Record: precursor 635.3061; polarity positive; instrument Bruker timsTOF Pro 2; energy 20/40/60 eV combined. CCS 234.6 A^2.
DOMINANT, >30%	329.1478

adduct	[2M+Na]+
formula	C16H22N2O4
